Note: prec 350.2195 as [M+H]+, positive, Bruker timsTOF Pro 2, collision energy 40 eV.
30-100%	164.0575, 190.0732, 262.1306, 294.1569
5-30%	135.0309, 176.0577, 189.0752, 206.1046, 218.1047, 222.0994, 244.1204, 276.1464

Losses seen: C4H8 (butene) to 294.1569
Which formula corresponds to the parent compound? C17H27N5O3
In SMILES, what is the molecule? COCC1CN(c2nc3c(cnn3C(C)(C)C)c(=O)[nH]2)CC(C)(C)O1
Name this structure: 1-tert-butyl-6-[6-(methoxymethyl)-2,2-dimethylmorpholin-4-yl]-1H,4H,5H-pyrazolo[3,4-d]pyrimidin-4-one
